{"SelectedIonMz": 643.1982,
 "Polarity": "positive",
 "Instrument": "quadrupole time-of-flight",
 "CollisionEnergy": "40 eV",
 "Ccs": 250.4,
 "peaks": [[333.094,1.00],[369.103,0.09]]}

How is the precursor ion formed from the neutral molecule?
[2M+Na]+
What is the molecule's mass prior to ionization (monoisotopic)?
310.1041
Deduce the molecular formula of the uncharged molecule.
C14H13F3N4O
Calculated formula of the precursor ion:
C28H26F6N8NaO2+
Which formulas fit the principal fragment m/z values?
333.094 C14H13F3N4NaO+
